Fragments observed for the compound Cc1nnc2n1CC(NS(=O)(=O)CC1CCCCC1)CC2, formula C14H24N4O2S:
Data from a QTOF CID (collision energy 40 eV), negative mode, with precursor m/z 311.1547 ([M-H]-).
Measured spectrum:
63.9632/27 <O2S->|64.9713/5 <HO2S->|78.9736/10 <HNO2S->|79.9818/21 <H2NO2S->|95.0480/5|151.0980/25 <C7H11N4->|176.0750/57 <C7H14NO2S->|196.0423/100|214.0524/10 <C7H10N4O2S->|215.0598/10 <C7H11N4O2S->|311.1573/36 <C14H23N4O2S->
CCS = 179.3
